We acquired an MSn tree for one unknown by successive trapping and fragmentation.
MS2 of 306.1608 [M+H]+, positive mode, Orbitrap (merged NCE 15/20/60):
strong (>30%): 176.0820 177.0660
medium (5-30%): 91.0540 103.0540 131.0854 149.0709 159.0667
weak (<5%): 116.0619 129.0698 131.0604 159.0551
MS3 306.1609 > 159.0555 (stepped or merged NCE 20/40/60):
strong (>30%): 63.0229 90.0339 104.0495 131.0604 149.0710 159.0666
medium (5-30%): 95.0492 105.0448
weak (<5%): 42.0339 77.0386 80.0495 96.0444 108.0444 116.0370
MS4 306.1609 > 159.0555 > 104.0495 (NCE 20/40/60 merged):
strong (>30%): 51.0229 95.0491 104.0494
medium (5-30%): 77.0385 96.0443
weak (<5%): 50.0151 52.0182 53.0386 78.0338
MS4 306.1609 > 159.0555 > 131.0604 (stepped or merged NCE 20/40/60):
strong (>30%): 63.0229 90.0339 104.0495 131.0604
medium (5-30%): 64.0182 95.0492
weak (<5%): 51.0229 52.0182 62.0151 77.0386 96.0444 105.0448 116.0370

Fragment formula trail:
C19H20N3O+ -(C10H13N)-> C9H7N2O+ -(C2HNO)-> C7H6N+
C19H20N3O+ -(C10H13N)-> C9H7N2O+ -(CO)-> C8H7N2+
- Which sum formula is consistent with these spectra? C19H19N3O
- SMILES: Cc1nc2c(C(=O)NC3(c4ccccc4)CCC3)cccc2[nH]1
